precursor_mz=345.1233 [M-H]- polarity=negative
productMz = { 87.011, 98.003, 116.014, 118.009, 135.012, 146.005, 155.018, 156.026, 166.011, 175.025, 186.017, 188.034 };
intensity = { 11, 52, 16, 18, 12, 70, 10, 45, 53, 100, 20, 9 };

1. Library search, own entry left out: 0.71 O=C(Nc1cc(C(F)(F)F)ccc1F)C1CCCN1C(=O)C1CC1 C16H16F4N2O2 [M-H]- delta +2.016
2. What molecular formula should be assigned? C16H18F4N2O2
3. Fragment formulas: 186.017 C8H3F3NO-, 166.011 C8H2F2NO-, 118.009 C7HFN-, 116.014 C7H2NO-, 87.011 C6HN-
4. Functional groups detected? amide, benzene ring, piperidine, trifluoromethyl, aryl fluoride
5. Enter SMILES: CCC(=O)N1CCCCC1C(=O)Nc1cc(C(F)(F)F)ccc1F
6. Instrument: Bruker timsTOF Pro 2
7. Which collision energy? 60 eV
8. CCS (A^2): 187.3
